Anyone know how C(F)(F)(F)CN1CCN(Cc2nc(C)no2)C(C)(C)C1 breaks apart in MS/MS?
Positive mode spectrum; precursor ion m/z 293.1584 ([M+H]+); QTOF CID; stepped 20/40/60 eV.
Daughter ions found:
BIG PEAKS at m/z 209.1269 [C9H16F3N2+].
MID-SIZE PEAKS at m/z 84.0812 [C5H10N+] 110.0217 [C3H3F3N+] 166.0824 180.1000 [C8H13F3N+] 293.1586 [C12H20F3N4O+].
SMALL PEAKS at m/z 98.0970 [C6H12N+] 124.0375 [C4H5F3N+] 126.0529 [C4H7F3N+] 178.0840 [C8H11F3N+] 194.1035 [C8H13F3N2+].
Ion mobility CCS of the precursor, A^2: 162.9
